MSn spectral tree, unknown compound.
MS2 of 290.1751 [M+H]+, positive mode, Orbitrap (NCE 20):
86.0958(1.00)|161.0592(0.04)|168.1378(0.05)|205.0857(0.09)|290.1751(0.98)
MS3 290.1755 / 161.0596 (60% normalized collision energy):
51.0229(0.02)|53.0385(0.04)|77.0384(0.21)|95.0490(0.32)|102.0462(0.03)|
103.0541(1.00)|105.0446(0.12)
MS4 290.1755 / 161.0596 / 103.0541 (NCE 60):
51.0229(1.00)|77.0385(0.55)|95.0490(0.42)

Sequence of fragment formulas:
C17H24NO3+, minus C7H15NO gives C10H9O2+, minus C2H2O2 gives C8H7+
Q: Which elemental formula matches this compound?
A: C17H23NO3
Q: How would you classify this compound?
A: Organoheterocyclic compounds / Benzodioxoles
Q: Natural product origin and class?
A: Alkaloids > Lysine alkaloids
Q: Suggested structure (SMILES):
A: O=C(CCCCc1ccc2c(c1)OCO2)N1CCCCC1
Q: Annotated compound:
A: Tetrahydropiperine
Q: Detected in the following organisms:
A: Piper tuberculatum, Piper swartzianum and 1 more
